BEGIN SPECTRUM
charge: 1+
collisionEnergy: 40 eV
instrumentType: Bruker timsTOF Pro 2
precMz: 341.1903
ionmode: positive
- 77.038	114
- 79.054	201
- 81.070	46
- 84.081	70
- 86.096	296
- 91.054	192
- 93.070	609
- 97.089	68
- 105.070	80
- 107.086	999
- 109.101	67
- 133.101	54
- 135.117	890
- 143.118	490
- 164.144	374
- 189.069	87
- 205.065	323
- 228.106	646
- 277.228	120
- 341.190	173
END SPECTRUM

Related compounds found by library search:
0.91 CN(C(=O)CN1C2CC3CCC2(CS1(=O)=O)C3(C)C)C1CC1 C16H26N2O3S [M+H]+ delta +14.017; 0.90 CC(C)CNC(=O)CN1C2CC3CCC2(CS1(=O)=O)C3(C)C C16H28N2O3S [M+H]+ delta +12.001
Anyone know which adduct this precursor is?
[M+H]+
Which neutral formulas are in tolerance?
C15H22F2N6O (+2.1 ppm), C17H28N2O3S (+2.8 ppm), C12H29ClN6OS (+5.3 ppm), C14H32N2O3S2 (-7.1 ppm), C10H25FN8O2S (+7.4 ppm); 40 CHNOPSFCl formulas within 10 ppm
Best-fit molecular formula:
C17H28N2O3S
What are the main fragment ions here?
228.106 C11H18NO2S+, 164.144 C11H18N+, 143.118 C7H15N2O+, 135.117 C10H15+, 107.086 C8H11+, 93.070 C7H9+, 86.096 C5H12N+, 79.054 C6H7+
Loss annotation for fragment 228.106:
C6H11NO
IHD?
5
Functional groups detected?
amide; sulfonamide; piperidine
Proposed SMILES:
CC1(C)C2CCC13CS(=O)(=O)N(CC(=O)N1CCCCC1)C3C2
